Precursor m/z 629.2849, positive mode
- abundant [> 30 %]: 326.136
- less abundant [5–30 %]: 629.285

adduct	[2M+Na]+
formula	C17H21NO4
instrument	Bruker timsTOF Pro 2
collision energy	20 eV
ccs	240.1
